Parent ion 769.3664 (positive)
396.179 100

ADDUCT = [2M+Na]+
NEUTRAL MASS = 373.1889
FORMULA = C21H27NO5
FRAGMENTS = 396.179 C21H27NNaO5+
RDBE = 9
INSTRUMENT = Bruker timsTOF Pro 2
COLLISION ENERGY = 40 eV
CCS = 283.2
